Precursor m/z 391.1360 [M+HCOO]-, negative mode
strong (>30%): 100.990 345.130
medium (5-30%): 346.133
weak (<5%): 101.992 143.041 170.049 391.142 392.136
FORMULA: C15H21ClF2N4O
FRAGMENTS: 345.130 C15H20ClF2N4O-, 100.990 C3H2ClN2-
NEUTRAL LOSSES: CH2O2 (formic acid from the adduct) to 345.130
SMILES: c1nn(C2CCN(C(=O)NC3CCC(C(F)F)CC3)C2)cc1Cl
INSTRUMENT: Bruker timsTOF Pro 2
COLLISION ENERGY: stepped 20/40/60 eV
CCS: 198.9
